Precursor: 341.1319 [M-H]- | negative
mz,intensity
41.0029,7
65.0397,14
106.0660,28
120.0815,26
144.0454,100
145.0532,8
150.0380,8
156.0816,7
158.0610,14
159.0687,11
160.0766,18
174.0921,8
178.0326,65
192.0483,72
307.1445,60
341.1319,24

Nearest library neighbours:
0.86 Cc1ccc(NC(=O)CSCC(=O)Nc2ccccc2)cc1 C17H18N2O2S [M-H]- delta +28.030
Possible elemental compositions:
C10H22N4O9 (+1.5 ppm), C11H18N8O5 (-2.5 ppm), C19H22N2O2S (-3.0 ppm), C11H20F6N2O3 (+4.0 ppm); 34 CHNOPSFCl formulas within 5 ppm
Which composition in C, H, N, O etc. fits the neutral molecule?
C19H22N2O2S
Unsaturation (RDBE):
10
Structure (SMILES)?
O=C(CSCC(=O)Nc1ccc(C)cc1)Nc1ccccc1CC
MS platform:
Orbitrap ID-X, MSn scans merged into one pseudo-MS2
Which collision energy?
NCE 20/30/40/60 merged
